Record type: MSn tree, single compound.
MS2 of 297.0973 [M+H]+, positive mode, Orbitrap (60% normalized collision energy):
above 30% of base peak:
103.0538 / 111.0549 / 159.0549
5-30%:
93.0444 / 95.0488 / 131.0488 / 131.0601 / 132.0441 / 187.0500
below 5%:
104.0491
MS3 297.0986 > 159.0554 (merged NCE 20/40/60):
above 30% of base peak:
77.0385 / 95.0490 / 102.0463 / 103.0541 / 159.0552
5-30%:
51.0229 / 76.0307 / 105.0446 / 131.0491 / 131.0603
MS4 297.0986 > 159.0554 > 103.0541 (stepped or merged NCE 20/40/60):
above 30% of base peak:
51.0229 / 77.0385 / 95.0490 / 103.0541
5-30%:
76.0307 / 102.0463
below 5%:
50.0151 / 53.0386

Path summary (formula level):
C15H13N4O3+ -(C6H6N2O2)-> C9H7N2O+ -(CN2O)-> C8H7+
FORMULA: C15H12N4O3
SMILES: O=C(Cc1n[nH]c(=O)c2ccccc12)Nc1ccc[nH]c1=O
